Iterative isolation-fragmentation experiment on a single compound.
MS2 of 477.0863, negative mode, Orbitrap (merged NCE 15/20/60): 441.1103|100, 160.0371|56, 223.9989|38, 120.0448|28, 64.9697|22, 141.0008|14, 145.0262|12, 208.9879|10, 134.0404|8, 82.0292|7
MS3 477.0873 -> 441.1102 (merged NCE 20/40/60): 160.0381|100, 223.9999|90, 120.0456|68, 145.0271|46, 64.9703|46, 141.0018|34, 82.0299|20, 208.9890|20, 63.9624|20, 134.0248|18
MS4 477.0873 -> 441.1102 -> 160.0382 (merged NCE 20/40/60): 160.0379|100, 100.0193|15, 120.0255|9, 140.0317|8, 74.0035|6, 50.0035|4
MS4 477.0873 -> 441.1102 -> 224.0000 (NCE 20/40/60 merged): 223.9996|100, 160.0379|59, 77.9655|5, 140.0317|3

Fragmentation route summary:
C20H21ClF3N2O4S- -(ClH)-> C20H20F3N2O4S- -(C13H15NO2)-> C7H5F3NO2S-
1. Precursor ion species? [M+Cl]-
2. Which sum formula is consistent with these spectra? C20H21F3N2O4S
3. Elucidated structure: CCOc1ccc(N2CC(CNS(=O)(=O)c3ccccc3C(F)(F)F)CC2=O)cc1
